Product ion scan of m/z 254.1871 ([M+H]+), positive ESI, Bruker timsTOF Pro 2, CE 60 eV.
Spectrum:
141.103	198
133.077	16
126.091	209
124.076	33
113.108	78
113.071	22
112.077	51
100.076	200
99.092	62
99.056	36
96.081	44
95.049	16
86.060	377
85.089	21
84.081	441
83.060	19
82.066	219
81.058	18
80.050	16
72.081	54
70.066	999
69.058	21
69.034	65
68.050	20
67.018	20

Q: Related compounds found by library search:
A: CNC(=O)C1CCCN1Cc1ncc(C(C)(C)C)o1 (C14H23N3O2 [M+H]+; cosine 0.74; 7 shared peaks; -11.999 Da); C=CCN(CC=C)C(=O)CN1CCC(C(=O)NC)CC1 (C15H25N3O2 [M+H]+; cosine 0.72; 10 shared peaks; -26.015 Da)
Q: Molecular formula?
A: C13H23N3O2
Q: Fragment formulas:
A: 86.060 C4H8NO+; 84.081 C5H10N+; 70.066 C4H8N+
Q: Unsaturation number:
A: 4
Q: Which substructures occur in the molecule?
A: amide; lactam; primary amine; piperazine
Q: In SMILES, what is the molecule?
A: O=C1N(C)CCN(C(=O)CC2(N)CCC2)C1(C)C
